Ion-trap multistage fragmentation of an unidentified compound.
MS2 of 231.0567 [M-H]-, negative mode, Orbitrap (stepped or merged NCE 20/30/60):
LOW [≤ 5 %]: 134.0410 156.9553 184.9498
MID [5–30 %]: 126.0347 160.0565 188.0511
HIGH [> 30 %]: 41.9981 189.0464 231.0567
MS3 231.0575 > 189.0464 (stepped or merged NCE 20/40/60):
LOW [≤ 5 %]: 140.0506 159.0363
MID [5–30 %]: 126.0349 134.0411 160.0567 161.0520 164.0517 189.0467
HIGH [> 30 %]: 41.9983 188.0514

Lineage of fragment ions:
C12H8FN2O2- -(C2H2O)-> C10H6FN2O-
Formula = C12H9FN2O2
Class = Indoles
Smiles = c12ccc(F)cc1c(C1CC(=O)NC1=O)c[nH]2
